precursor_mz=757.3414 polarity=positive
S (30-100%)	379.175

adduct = [2M+H]+
formula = C19H21F3N4O
instrument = Bruker timsTOF Pro 2
collision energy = 20 eV
ccs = 274.6
